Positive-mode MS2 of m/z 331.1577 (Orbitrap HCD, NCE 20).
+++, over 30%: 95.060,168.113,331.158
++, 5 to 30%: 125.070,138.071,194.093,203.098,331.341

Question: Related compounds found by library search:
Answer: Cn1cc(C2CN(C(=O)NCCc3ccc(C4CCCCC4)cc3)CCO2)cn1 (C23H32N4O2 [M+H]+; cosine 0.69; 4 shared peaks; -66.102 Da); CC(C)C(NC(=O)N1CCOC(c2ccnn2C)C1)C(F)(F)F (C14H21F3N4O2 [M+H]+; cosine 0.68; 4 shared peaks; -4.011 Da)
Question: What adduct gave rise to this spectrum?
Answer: [M+H-H2O]+
Question: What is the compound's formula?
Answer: C17H21FN4O3
Question: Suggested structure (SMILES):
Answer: C1(c2cnn(C)c2)CN(C(=O)NCc2ccc(CO)c(F)c2)CCO1
